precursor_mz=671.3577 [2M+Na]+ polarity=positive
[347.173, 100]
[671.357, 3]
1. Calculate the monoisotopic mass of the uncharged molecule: 324.1838
2. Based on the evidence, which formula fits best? C20H24N2O2
3. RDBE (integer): 10
4. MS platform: Bruker timsTOF Pro 2
5. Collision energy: 20 eV
6. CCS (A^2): 258.8
